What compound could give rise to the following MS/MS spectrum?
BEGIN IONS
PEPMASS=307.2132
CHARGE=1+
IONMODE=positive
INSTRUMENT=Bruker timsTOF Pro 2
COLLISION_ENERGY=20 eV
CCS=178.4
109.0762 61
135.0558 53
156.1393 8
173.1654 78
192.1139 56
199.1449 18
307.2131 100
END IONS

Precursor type [M+H]+; M(neutral) = 307.2132 - 1.0073 = 306.2059 Da.
Only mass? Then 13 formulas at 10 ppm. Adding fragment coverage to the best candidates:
C16H26N4O2 +1.1 ppm, 100%
C11H27ClN8 +3.9 ppm, 68%
C9H23FN10O +6.2 ppm, 81%
C12H22N10 +9.9 ppm, 71%
Best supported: C16H26N4O2, mass error +1.1 ppm, RDBE 6.
With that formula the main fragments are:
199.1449 C10H19N2O2+, loss of C6H8N2
192.1139 C10H14N3O+, loss of C6H13NO
173.1654 C9H21N2O+, loss of C7H6N2O
156.1393 C9H18NO+, loss of C7H9N3O
135.0558 C7H7N2O+, loss of C9H20N2O
109.0762 C6H9N2+, loss of C10H18N2O2
Here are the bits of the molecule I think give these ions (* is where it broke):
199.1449 *C(=O)NCCCN1CC(C)OC(C)C1
192.1139 *CCCNC(=O)Nc1ccncc1C
173.1654 *NCCCN1CC(C)OC(C)C1
156.1393 *CCCN1CC(C)OC(C)C1
Formula C16H26N4O2 - structure Cc1cnccc1NC(=O)NCCCN1CC(C)OC(C)C1.
The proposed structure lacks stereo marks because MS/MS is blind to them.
